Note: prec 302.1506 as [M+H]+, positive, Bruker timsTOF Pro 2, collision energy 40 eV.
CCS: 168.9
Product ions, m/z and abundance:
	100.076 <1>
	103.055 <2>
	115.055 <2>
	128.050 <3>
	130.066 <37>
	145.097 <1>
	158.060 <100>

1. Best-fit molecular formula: C16H19N3O3
2. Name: 3-hydroxy-1-[(2-oxo-1,2-dihydroquinolin-3-yl)methyl]piperidine-3-carboxamide
3. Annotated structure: NC(=O)C1(O)CCCN(Cc2cc3ccccc3[nH]c2=O)C1
